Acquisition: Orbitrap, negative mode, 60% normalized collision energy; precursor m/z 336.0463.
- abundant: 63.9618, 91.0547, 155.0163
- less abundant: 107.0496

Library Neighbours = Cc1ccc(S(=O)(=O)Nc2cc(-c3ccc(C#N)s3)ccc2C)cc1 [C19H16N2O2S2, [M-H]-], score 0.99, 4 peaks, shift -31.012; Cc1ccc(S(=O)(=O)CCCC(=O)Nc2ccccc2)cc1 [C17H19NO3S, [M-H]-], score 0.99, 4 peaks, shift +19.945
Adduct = [M-H]-
Candidate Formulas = C16H16ClNO3S (-1.1 ppm), C8H18Cl2FN5O2S (-1.9 ppm), C8H15Cl2F2N5O3 (+4.7 ppm); 48 CHNOPSFCl formulas within 5 ppm
Formula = C16H16ClNO3S
Precursor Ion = C16H15ClNO3S-
Groups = amide; sulfone; benzene ring; aryl chloride
Smiles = Cc1ccc(S(=O)(=O)CCC(=O)Nc2ccc(Cl)cc2)cc1
Name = N-(4-chlorophenyl)-3-[(4-methylphenyl)sulfonyl]propanamide
